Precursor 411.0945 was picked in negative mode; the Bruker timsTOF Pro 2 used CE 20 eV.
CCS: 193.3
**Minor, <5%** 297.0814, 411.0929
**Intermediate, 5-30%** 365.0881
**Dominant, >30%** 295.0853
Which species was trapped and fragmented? [M+HCOO]-
What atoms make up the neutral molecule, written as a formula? C15H18ClF3N2O3
Major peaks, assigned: 365.0881 C15H17ClF3N2O3-; 295.0853 C14H16ClN2O3-
Which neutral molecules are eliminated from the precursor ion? CH2O2 (formic acid from the adduct) to 365.0881
Which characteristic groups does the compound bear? amide, alcohol, pyridine, pyrrolidine, trifluoromethyl, aryl chloride
Candidate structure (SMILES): CC(C)COc1ncc(C(=O)N2CCC(O)(C(F)(F)F)C2)cc1Cl
